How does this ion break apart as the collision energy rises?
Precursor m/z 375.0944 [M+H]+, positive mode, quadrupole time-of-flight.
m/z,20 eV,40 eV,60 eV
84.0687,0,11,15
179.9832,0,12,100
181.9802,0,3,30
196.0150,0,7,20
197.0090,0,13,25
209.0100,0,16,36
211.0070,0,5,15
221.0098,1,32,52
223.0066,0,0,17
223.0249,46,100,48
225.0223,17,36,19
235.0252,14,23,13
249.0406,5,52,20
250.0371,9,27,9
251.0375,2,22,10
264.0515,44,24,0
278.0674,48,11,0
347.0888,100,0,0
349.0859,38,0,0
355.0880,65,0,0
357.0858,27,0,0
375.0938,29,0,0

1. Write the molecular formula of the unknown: C14H14ClF3N6O
2. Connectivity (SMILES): O=C(Cn1ccnn1)N1CCN(c2ncc(C(F)(F)F)cc2Cl)CC1
3. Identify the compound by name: 1-{4-[3-chloro-5-(trifluoromethyl)pyridin-2-yl]piperazin-1-yl}-2-(1H-1,2,3-triazol-1-yl)ethan-1-one
